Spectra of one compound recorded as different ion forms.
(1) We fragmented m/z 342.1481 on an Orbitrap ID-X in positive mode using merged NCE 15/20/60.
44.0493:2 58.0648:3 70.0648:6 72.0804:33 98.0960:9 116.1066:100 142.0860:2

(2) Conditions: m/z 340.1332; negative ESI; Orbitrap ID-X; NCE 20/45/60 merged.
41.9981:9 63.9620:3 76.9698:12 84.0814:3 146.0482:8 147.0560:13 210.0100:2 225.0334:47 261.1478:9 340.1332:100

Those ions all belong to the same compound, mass 341.1408 from 342.1481 as [M+H]+, 341.1405 from 340.1332 as [M-H]-.
Which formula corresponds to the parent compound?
C15H23N3O4S
Fragmentation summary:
from the [M-H]- precursor, 261.1478 C14H19N3O2-; 225.0334 C9H9N2O3S-; 147.0560 C8H7N2O-; 76.9698 CHO2S-; 41.9981 CNO-
Proposed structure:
c1(CNC(=O)N2CCCOC(C)C2)cccc(NS(C)(=O)=O)c1
Known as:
N-[(3-methanesulfonamidophenyl)methyl]-2-methyl-1,4-oxazepane-4-carboxamide
